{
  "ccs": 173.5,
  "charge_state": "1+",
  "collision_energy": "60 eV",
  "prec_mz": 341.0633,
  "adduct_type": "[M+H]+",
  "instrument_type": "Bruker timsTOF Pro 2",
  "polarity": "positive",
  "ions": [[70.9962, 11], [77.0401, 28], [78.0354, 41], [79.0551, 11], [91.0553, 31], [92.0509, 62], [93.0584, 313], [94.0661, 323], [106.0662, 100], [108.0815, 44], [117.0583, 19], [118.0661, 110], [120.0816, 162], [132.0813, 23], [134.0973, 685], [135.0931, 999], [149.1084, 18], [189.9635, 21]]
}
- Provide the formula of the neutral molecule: C14H16N2O4S2
- Key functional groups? carboxylic acid; sulfonamide; pyridine; thiophene
- What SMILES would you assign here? Cc1ccc(C(C)(C)NS(=O)(=O)c2csc(C(=O)O)c2)cn1
